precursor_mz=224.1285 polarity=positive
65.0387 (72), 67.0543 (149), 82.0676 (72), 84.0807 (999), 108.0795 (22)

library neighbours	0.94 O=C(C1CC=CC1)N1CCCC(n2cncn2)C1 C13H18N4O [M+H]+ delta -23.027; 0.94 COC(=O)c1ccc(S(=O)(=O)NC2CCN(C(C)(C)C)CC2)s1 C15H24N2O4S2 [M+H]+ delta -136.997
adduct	[M+H-CH3OH]+
candidate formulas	C13H21NO4 (+1.5 ppm), C7H22N5O3P (+5.5 ppm), C14H22FNS (+6.8 ppm); 8 CHNOPSFCl formulas within 10 ppm
formula	C13H21NO4
fragments	84.0807 C5H10N+; 67.0543 C5H7+; 65.0387 C5H5+
smiles	COC1(CC(=O)N2CCCCC2C(=O)O)CCC1
instrument	Bruker timsTOF Pro 2
collision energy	60 eV
ccs	147.8
